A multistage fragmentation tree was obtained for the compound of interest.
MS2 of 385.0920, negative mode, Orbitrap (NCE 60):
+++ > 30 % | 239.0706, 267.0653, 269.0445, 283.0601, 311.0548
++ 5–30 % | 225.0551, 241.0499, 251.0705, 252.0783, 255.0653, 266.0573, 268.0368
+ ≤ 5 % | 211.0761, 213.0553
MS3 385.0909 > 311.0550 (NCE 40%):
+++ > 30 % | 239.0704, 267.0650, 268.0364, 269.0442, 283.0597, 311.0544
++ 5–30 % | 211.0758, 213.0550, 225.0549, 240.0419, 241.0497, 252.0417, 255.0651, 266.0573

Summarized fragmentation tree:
C20H17O8- -(C3H6O2)-> C17H11O6-
In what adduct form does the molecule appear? [M-H]-. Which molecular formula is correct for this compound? C20H18O8. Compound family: Biphenyls and derivatives. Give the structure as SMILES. C(=O)(O)CC1OC(=O)C=C1c1c(OC)cc(-c2ccc(O)cc2)c(OC)c1O. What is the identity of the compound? Terphenolide.
